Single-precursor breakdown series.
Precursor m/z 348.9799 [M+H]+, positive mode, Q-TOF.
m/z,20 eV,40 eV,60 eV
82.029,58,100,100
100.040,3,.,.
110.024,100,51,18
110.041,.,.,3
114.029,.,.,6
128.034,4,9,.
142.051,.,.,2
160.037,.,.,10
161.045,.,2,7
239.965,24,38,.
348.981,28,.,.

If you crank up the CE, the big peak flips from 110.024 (C5H4NO2+) to 82.029 (C4H4NO+).
Question: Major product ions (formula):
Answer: 160.037 C7H5F3N+; 110.024 C5H4NO2+; 82.029 C4H4NO+
Question: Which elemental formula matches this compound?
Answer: C12H8BrF3N2O2
Question: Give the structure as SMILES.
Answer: O=C(Cc1ccon1)Nc1cc(C(F)(F)F)ccc1Br
